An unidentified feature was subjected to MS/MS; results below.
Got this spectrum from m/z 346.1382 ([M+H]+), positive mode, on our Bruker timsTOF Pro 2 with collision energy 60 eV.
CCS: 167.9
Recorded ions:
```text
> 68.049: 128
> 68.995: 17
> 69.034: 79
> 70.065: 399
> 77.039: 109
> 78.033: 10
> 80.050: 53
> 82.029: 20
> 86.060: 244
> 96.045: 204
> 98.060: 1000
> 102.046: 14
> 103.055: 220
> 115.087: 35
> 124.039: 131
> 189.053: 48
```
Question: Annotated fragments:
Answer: 103.055 C8H7+; 98.060 C5H8NO+; 96.045 C5H6NO+; 86.060 C4H8NO+; 70.065 C4H8N+
Question: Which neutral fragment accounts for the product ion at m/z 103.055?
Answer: C7H12F3N3O3
Question: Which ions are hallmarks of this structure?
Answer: 77.039 = phenyl, 70.065 = pyrrolinium (proline/pyrrolidine immonium)
Question: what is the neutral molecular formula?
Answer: C15H18F3N3O3
Question: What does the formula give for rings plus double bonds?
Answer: 7
Question: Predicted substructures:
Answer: amide; urea; benzene ring; pyrrolidine; trifluoromethyl
Question: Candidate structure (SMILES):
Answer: NC(=O)C1CCN(C(=O)NCCc2ccc(OC(F)(F)F)cc2)C1
Question: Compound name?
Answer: N1-{2-[4-(trifluoromethoxy)phenyl]ethyl}pyrrolidine-1,3-dicarboxamide
